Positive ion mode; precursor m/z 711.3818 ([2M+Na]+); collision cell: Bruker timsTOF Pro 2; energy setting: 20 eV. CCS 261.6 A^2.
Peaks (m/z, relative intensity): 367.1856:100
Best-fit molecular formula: C17H24N6O2. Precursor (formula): C34H48N12NaO4+.
